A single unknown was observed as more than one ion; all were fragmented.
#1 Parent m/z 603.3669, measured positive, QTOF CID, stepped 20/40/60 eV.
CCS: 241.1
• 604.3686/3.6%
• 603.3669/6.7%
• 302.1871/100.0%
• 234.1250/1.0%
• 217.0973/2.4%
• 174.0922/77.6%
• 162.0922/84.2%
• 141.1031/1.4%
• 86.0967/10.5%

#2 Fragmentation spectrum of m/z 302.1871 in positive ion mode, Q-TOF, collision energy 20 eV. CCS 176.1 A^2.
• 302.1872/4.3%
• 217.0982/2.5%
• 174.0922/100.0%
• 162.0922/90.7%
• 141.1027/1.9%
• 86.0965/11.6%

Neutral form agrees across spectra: 301.1798 from 603.3669 as [2M+H]+, 301.1798 from 302.1871 as [M+H]+.
- Best-fit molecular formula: C17H23N3O2
- What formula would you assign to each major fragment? from the [2M+H]+ precursor, 302.1871 C17H24N3O2+; 174.0922 C11H12NO+; 162.0922 C10H12NO+; 86.0967 C5H12N+
- Structure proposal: O=C(NCc1ccc(N2CCCC2=O)cc1)NC1CCCC1
